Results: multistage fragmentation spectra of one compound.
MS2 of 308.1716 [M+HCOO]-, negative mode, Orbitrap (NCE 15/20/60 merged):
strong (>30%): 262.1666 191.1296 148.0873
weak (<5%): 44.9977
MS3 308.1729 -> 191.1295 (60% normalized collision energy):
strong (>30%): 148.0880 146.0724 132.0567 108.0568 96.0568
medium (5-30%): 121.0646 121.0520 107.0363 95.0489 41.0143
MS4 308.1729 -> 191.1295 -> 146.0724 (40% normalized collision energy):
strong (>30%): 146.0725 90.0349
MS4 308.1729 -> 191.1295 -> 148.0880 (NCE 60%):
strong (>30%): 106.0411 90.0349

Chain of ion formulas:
C14H22N5O3- -(C4H7NO3)-> C10H15N4- -(C2H7N)-> C8H8N3-
C14H22N5O3- -(C4H7NO3)-> C10H15N4- -(C2H5N)-> C8H10N3-
1. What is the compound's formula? C13H21N5O
2. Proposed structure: CCNC(=O)N1CC(c2n[nH]c(C)n2)C(C2CC2)C1
